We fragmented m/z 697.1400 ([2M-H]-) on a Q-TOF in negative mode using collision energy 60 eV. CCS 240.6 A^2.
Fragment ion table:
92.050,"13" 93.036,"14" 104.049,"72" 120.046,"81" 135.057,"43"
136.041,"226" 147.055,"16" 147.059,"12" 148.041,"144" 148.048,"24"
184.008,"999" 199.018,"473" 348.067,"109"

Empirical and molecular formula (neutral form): C15H15N3O5S
Structure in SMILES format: NC(=O)c1ccc(S(=O)(=O)NC(Cc2ccncc2)C(=O)O)cc1
